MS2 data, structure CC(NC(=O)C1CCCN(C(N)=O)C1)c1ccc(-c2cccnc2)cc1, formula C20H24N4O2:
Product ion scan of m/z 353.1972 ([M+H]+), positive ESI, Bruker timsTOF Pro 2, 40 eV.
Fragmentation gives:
        mass    rel. int.          Ion
     112.076          2.2     C6H10NO+
     127.087          4.8    C6H11N2O+
     155.083          6.0   C7H11N2O2+
     167.074         15.7      C12H9N+
     182.097        100.0     C13H12N+
Collision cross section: 191.1
